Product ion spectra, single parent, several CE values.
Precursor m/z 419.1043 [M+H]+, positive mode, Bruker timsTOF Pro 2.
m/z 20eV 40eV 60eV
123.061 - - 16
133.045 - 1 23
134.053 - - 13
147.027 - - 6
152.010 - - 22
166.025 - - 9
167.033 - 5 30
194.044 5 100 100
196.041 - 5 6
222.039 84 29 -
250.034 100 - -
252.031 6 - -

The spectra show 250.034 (C12H9FNO2S+) as the strongest signal at low energy, with 194.044 (C10H9FNS+) taking its place at high energy.
Interpreted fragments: 250.034 C12H9FNO2S+; 194.044 C10H9FNS+; 134.053 C9H7F+; 133.045 C9H6F+. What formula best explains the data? C21H17F3N2O2S. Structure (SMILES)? Cc1sc(=O)n(CC(=O)N2CCCc3c(F)cc(F)cc32)c1-c1ccc(F)cc1.
